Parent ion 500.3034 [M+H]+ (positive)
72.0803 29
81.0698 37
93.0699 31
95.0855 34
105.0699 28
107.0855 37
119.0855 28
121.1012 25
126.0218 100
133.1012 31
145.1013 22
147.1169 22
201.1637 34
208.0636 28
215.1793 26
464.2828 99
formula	C26H45NO6S
class	Lipids and lipid-like molecules > Steroids and steroid derivatives > Bile acids, alcohols and derivatives
np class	Terpenoids > Steroids > Cholane steroids
smiles	CC(CCC(=O)NCCS(=O)(=O)O)C1CCC2C3C(O)CC4CC(O)CCC4(C)C3CCC12C
reported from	Homo sapiens
instrument	Orbitrap ID-X, MSn scans merged into one pseudo-MS2
collision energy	merged NCE 15/20/30/40/60
